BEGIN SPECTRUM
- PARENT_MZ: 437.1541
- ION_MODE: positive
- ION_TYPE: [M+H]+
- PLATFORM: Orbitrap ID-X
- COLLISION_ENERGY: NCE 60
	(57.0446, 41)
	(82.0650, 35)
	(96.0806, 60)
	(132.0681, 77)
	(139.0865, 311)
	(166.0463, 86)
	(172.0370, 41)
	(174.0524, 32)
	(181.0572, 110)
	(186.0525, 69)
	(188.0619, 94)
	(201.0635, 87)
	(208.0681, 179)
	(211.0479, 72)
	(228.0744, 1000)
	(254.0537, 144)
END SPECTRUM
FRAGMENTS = 254.0537 C11H7F3N3O+; 228.0744 C10H9F3N3+; 208.0681 C10H8F2N3+; 188.0619 C10H7FN3+; 139.0865 C7H11N2O+
FORMULA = C19H19F3N6O3
RDBE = 12
GROUPS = imide, urea, benzene ring, pyrazole, trifluoromethyl
SMILES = O=C(NCC1CCCC12NC(=O)NC2=O)Nc1ccn(-c2cccc(C(F)(F)F)c2)n1
